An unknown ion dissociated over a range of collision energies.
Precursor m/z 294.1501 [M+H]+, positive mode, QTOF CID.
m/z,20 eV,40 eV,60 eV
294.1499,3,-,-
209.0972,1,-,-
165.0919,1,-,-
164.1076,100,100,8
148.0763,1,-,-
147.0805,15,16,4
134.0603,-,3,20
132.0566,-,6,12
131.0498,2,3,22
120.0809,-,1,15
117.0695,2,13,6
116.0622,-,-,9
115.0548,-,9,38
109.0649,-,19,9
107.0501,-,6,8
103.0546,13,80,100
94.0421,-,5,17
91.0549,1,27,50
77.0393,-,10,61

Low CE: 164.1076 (C10H14NO+) most intense. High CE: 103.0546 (C8H7+) most intense.
Major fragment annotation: 164.1076 C10H14NO+; 147.0805 C10H11O+; 134.0603 C8H8NO+; 132.0566 C9H8O+; 131.0498 C9H7O+; 120.0809 C8H10N+; 117.0695 C9H9+; 115.0548 C9H7+. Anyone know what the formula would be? C19H19NO2. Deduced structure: COc1ccc(C2(NC(=O)C3Cc4ccccc43)CC2)cc1.
